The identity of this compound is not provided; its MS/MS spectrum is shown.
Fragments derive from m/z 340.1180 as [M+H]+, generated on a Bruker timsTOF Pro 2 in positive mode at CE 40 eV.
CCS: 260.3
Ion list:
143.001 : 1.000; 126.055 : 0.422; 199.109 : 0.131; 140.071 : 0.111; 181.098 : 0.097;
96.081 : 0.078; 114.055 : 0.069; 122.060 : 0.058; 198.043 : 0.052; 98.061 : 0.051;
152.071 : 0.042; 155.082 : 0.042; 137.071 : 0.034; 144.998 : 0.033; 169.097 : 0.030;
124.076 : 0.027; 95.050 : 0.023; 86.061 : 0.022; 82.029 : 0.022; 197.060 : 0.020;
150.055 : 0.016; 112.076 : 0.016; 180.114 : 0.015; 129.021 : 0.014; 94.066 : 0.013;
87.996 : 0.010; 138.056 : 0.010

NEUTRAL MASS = 339.1098
PRECURSOR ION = C14H19ClN5O3+
FRAGMENTS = 143.001 C5H4ClN2O+; 140.071 C7H10NO2+; 126.055 C6H8NO2+
FORMULA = C14H18ClN5O3
GROUPS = amide, lactam, pyrazole, aryl chloride
SMILES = CNC(=O)C1CC(=O)N(C2CN(C(=O)c3c(Cl)cnn3C)C2)C1
